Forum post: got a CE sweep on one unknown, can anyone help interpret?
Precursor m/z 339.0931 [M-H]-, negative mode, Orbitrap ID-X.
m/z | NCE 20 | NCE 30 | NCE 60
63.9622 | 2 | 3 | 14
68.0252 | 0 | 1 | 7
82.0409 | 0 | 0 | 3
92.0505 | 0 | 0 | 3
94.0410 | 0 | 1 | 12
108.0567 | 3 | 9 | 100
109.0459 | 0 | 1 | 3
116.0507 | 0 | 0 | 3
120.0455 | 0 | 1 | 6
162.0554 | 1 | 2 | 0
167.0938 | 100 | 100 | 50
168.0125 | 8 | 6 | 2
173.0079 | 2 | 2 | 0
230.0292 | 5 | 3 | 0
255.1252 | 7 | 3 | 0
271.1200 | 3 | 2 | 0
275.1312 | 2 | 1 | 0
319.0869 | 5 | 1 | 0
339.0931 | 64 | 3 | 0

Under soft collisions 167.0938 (C7H11N4O-) leads; under hard collisions 108.0567 (C5H6N3-) leads.
{"fragments": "167.0938 C7H11N4O-; 108.0567 C5H6N3-; 94.0410 C4H4N3-; 63.9622 O2S-", "formula": "C14H17FN4O3S", "name": "1-(2-fluorophenyl)-N-{[(2R,5S)-5-(1H-1,2,4-triazol-5-yl)oxolan-2-yl]methyl}methanesulfonamide", "smiles": "c1(CS(=O)(=O)NCC2CCC(c3ncn[nH]3)O2)ccccc1F"}
